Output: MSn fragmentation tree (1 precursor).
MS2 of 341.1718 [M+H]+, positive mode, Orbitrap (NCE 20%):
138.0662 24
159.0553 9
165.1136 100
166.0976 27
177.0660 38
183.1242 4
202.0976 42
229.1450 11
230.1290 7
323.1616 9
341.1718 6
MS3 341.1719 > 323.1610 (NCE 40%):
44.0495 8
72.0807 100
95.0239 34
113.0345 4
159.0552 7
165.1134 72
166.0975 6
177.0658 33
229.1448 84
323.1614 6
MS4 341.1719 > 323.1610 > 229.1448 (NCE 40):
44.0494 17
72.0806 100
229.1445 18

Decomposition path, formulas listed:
C17H21N6O2+ -(H2O)-> C17H19N6O+ -(C4H2N2O)-> C13H17N4+
formula	C17H20N6O2
smiles	CCN(CCNC(=O)c1ccn[nH]1)C(=O)c1cc(C)cc2cn[nH]c12
